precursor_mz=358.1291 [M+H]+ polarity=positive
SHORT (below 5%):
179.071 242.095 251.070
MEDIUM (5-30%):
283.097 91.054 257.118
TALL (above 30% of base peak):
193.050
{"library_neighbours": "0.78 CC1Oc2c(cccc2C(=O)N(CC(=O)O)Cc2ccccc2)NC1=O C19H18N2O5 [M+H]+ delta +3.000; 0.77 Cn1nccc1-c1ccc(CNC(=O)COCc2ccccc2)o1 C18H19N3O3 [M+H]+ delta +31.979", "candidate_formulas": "C13H25Cl2N3O4 (-1.1 ppm), C19H19NO6 (+1.6 ppm), C14H26Cl2FN3S (+2.7 ppm), C14H21Cl2N7 (-4.8 ppm); 76 CHNOPSFCl formulas within 10 ppm", "formula": "C19H19NO6", "smiles": "O=C(CNC(=O)c1cc(OC)c2c(c1)OCCO2)OCc1ccccc1", "instrument": "Bruker timsTOF Pro 2", "collision_energy": "20 eV", "ccs": "191.6"}
